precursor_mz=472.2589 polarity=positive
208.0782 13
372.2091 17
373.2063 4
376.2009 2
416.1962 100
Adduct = [M+Na]+
Formula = C24H36FN3O4
Fragments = 416.1962 C20H28FN3NaO4+, 208.0782 C11H11FNO2+
Groups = amide; aniline nitrogen; carbamate; benzene ring; morpholine; aryl fluoride
Smiles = CC(C)(C)OC(=O)NCC1CCC(CNC(=O)c2ccc(N3CCOCC3)c(F)c2)CC1
Instrument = Bruker timsTOF Pro 2
Collision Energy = 40 eV
Ccs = 227.7
